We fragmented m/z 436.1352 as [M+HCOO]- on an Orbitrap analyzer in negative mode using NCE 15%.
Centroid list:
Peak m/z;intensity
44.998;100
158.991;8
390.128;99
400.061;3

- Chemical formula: C19H22FN3O3S
- Main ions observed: 390.128 C19H21FN3O3S-
- How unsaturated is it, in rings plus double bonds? 10
- SMILES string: O=S(=O)(c1ccc(F)cc1)N1CCCCC1CC(=O)NCc1cccnc1
